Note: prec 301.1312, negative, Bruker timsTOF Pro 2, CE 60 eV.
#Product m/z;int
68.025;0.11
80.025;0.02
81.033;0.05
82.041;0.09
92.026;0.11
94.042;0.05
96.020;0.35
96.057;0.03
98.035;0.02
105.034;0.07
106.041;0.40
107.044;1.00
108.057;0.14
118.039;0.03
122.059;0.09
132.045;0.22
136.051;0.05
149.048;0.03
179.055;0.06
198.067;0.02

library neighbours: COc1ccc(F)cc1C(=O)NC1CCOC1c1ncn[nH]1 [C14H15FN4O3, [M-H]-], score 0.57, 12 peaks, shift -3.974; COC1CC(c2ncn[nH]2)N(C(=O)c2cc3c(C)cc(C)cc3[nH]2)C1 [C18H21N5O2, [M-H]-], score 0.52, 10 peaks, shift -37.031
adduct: [M-H]-
formula: C15H18N4O3
fragments: 132.045 C8H6NO-; 106.041 C5H4N3-; 96.020 C3H2N3O-
smiles: C(=O)(NC1CCOC1c1ncn[nH]1)c1ccc(C)cc1OC
